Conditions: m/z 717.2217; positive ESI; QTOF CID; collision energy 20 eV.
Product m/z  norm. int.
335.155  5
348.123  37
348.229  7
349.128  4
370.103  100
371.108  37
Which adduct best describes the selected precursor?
[2M+Na]+
Neutral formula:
C16H17F4NO3
